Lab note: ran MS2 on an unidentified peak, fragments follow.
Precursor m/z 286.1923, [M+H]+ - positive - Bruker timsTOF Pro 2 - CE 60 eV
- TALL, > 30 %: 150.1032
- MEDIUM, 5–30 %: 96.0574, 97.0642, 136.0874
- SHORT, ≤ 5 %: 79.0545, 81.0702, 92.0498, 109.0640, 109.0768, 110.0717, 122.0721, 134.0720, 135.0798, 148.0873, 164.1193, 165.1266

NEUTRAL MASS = 285.1841
PRECURSOR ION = C17H24N3O+
FRAGMENTS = 150.1032 C8H12N3+; 136.0874 C7H10N3+; 96.0574 C4H6N3+
FORMULA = C17H23N3O
RDBE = 8
GROUPS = benzene ring
SMILES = Cc1ccc(C)c(OCc2nnc3n2CC(C)(C)CC3)c1
